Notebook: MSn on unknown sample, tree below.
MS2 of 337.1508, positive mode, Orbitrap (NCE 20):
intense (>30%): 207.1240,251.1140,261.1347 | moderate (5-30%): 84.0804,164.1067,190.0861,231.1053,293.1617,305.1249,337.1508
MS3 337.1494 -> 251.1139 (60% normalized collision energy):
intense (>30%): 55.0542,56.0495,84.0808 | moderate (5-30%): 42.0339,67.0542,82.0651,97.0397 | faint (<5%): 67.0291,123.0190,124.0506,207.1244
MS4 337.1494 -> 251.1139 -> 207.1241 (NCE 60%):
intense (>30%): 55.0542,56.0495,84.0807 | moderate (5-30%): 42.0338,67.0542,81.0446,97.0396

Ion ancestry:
C15H21N4O5+ -(C4H6O2)-> C11H15N4O3+ -(CO2)-> C10H15N4O+
Adduct	[M+H]+
Formula	C15H20N4O5
Smiles	COCCC(=O)N1CCC(NC(=O)c2cnc(C(=O)O)cn2)CC1
